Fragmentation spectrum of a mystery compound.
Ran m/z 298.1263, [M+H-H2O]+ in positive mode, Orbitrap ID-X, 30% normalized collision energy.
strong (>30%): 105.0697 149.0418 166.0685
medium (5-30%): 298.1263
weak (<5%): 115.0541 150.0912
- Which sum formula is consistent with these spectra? C18H21NO2S
- Any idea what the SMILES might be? c1(CC(=O)NCC2(O)CCCc3sccc32)cccc(C)c1
- Title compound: N-[(4-hydroxy-4,5,6,7-tetrahydro-1-benzothiophen-4-yl)methyl]-2-(3-methylphenyl)acetamide
